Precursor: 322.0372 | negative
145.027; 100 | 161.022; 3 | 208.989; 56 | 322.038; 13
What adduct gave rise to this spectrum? [M-H]-. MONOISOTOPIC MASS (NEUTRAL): 323.0439. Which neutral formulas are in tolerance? C12H12F3NO4S (+1.7 ppm), C13H6ClN9 (+3.1 ppm), C9H20Cl2FN3S2 (-4.6 ppm), C10H18Cl2F2NO2P (+7.6 ppm); 84 CHNOPSFCl formulas within 10 ppm. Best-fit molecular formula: C12H12F3NO4S. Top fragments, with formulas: 208.989 C7H4F3O2S-, 145.027 C7H4F3-. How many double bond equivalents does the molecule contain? 6. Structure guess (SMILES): O=C(O)C1CCCN1S(=O)(=O)c1ccccc1C(F)(F)F. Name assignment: 1-[2-(trifluoromethyl)benzenesulfonyl]pyrrolidine-2-carboxylic acid. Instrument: Bruker timsTOF Pro 2. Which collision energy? 20/40/60 eV combined. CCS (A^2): 162.9.
